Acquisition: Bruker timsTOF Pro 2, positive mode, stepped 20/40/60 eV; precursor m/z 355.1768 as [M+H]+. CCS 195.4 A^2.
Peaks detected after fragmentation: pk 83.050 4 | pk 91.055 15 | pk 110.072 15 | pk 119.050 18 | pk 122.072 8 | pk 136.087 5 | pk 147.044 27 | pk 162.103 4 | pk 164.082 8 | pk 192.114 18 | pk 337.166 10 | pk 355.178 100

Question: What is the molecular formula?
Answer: C19H22N4O3
Question: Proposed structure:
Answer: C(=O)(NC1CCOCC1Nc1ccnc(C)n1)c1ccc2c(c1)COC2
